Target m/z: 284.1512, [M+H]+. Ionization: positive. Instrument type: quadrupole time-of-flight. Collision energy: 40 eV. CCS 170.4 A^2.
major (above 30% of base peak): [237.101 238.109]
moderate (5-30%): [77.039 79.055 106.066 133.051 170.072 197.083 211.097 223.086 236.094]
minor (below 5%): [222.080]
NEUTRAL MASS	283.1433
CANDIDATE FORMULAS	C15H17N5O (+2.2 ppm), C14H21NO5 (+6.9 ppm), C12H23F2NO2S (+7.7 ppm); 17 CHNOPSFCl formulas within 10 ppm
FORMULA	C15H17N5O
FRAGMENTS	238.109 C13H12N5+; 236.094 C13H10N5+; 133.051 C6H5N4+; 106.066 C7H8N+; 79.055 C6H7+; 77.039 C6H5+
SMILES	CCOCc1cccc(Nc2ncnc3c2ncn3C)c1
NAME	N-[3-(ethoxymethyl)phenyl]-9-methyl-9H-purin-6-amine
